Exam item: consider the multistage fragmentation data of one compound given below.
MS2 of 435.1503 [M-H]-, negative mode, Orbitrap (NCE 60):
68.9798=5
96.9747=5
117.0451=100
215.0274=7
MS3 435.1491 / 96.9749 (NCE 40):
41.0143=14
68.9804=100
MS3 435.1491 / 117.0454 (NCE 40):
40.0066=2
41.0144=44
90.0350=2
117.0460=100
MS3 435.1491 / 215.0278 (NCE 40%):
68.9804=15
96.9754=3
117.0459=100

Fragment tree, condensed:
C23H23N4O3S-, minus C12H16N2O2 gives C11H7N2OS-
Write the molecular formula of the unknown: C23H24N4O3S. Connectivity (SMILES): O=C(Cc1csc(Nc2ccccc2)n1)N1CCN(Cc2ccc3c(c2)OCO3)CC1.
